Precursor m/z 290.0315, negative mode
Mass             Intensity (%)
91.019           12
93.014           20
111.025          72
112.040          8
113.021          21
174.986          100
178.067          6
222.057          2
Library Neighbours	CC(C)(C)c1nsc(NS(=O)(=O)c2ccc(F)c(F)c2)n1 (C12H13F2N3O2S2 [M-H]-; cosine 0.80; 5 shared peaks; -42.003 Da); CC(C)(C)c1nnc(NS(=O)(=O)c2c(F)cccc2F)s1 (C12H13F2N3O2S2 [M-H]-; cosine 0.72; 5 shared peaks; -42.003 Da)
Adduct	[M-H]-
Neutral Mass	291.0377
Formula	C11H11F2NO4S
Smiles	Fc1cccc(F)c1S(=O)(=O)N1CCCC1C(=O)O
Instrument	Orbitrap ID-X
Collision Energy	NCE 15/20/60 merged
